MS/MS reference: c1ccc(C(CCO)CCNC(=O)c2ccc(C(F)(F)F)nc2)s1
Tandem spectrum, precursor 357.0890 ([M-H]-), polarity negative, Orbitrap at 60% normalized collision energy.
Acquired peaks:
+++, over 30%	41.9980,146.0215
++, 5 to 30%	68.9953
